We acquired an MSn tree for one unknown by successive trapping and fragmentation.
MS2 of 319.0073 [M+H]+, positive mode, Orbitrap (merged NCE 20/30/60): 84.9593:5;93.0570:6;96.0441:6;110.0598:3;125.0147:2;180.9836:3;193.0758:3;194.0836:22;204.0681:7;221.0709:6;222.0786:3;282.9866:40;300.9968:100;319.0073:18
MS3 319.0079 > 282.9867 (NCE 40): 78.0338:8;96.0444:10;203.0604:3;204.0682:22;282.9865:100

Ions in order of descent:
C14H12BrN2O2+ -(H4O2)-> C14H8BrN2+
formula: C14H11BrN2O2
smiles: OC1(Cc2ccccn2)C(=O)Nc2ccc(Br)cc21
